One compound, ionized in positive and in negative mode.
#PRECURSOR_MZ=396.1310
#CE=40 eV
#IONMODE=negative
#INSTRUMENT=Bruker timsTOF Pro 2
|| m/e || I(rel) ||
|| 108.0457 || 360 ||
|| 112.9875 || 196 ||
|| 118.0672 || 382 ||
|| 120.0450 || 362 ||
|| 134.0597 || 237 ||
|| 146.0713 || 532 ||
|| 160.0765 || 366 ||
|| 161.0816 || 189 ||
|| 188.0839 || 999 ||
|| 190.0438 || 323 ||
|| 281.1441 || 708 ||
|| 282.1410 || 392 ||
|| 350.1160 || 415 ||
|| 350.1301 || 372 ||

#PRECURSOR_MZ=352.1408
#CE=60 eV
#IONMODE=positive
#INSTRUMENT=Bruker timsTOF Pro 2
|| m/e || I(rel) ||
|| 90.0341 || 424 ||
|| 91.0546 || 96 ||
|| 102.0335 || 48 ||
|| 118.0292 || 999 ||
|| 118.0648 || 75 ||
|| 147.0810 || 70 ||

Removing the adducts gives 351.1328 from 396.1310 as [M+HCOO]-, 351.1335 from 352.1408 as [M+H]+.
FORMULA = C18H17N5O3
FRAGMENTS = from the [M+H]+ precursor, 118.0648 C8H8N+, 118.0292 C7H4NO+, 102.0335 C7H4N+, 91.0546 C7H7+, 90.0341 C6H4N+
SMILES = CCn1nnc2cc(C(=O)N3CC(C(N)=O)Oc4ccccc43)ccc21
NAME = 4-(1-ethyl-1H-1,2,3-benzotriazole-5-carbonyl)-3,4-dihydro-2H-1,4-benzoxazine-2-carboxamide
